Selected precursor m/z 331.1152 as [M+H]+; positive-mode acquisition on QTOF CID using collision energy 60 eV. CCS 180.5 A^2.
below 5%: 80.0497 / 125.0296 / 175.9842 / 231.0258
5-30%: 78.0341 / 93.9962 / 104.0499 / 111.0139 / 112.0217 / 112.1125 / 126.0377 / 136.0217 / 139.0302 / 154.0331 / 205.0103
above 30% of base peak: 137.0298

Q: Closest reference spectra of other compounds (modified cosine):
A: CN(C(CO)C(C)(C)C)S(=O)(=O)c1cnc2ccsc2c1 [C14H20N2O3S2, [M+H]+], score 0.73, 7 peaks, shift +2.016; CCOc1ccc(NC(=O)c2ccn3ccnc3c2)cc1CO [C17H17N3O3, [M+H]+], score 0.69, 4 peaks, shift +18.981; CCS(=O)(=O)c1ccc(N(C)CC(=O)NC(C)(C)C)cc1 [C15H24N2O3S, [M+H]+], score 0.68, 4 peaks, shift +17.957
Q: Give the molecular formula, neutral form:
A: C14H22N2O3S2
Q: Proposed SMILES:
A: C(O)CSc1ccc(S(=O)(=O)N(C)C2CCCCC2)cn1
Q: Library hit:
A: N-cyclohexyl-6-[(2-hydroxyethyl)sulfanyl]-N-methylpyridine-3-sulfonamide
